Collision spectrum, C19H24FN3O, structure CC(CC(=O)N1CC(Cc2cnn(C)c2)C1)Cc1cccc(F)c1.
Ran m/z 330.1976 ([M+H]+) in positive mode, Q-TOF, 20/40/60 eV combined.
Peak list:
83.030	5
94.065	9	C6H8N+
95.061	20
108.081	4	C7H10N+
109.045	87	C7H6F+
123.092	4	C7H11N2+
135.092	49	C8H11N2+
146.053	5	C10H7F+
152.119	60	C8H14N3+
161.076	8	C11H10F+
179.087	10	C11H12FO+
330.198	100	C19H25FN3O+
